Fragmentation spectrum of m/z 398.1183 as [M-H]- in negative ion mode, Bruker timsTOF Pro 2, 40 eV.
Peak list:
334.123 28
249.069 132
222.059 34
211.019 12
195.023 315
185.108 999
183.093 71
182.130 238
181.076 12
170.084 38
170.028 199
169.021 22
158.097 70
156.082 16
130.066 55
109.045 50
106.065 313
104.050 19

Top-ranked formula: C17H22FN3O5S. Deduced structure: Cc1cc(C(=O)O)c(F)c(S(=O)(=O)N2CCC3C(C2)NC(=O)N3C(C)C)c1.
